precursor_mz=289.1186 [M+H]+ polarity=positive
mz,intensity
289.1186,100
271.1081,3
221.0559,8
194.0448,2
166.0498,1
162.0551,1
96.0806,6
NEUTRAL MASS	288.1110
FORMULA	C15H16N2O4
CLASS	Benzodiazepines / 1,4-benzodiazepines
GROUPS	lactam, phenol, methoxy, benzene ring
SMILES	CC=C1CC2C(=O)Nc3cc(O)c(OC)cc3C(=O)N2C1
NAME	Oxotomaymycin
REPORTED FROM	Streptomyces achromogenes
INSTRUMENT	Orbitrap ID-X
COLLISION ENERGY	NCE 20
